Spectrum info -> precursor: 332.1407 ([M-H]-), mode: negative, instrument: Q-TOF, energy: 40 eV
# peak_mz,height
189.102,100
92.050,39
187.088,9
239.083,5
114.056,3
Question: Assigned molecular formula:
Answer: C20H19N3O2
Question: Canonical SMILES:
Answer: O=C(Nc1ccccc1)C1CCCN1C(=O)c1ccc2cc[nH]c2c1
Question: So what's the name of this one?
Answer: 1-(1H-indole-6-carbonyl)-N-phenylpyrrolidine-2-carboxamide
